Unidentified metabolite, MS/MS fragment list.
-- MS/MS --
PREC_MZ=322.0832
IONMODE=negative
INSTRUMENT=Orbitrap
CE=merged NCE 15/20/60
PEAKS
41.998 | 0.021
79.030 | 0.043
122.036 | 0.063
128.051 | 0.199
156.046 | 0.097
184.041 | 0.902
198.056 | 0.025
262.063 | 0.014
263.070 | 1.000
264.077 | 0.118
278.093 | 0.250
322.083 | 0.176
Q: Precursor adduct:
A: [M-H]-
Q: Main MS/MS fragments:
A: 278.093 C16H12N3O2-, 264.077 C15H10N3O2-, 184.041 C11H6NO2-, 156.046 C10H6NO-, 128.051 C9H6N-
Q: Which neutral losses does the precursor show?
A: CO2 (carbon dioxide) to 278.093
Q: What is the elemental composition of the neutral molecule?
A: C17H13N3O4
Q: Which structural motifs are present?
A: carboxylic acid, amide, benzene ring
Q: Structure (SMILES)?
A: O=C(O)COc1ccc(NC(=O)c2ccnnc2)c2ccccc12
